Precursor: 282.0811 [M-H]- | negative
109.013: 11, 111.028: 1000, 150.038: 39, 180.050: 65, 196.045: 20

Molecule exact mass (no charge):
283.0878
Formula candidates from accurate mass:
C13H17NO4S (+1.9 ppm), C11H20ClFNO2P (-7.2 ppm), C9H10F5N5 (+9.7 ppm), C13H14FNO5 (+9.8 ppm); 27 CHNOPSFCl formulas within 10 ppm
State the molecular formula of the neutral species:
C13H17NO4S
Best-matching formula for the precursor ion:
C13H16NO4S-
Which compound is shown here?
2-[4-(2,5-dimethylthiophene-3-carbonyl)morpholin-3-yl]acetic acid
Compound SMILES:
Cc1cc(C(=O)N2CCOCC2CC(=O)O)c(C)s1
Instrument:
Bruker timsTOF Pro 2
Collision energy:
40 eV
CCS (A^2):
166.8
